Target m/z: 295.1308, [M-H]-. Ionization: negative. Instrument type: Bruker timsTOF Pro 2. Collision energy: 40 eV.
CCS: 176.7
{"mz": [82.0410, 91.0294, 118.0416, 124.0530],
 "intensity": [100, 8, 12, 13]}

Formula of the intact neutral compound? C15H16N6O
Tentative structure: CC(=O)Nc1ccn(C2CCN(c3cccc(C#N)n3)C2)n1
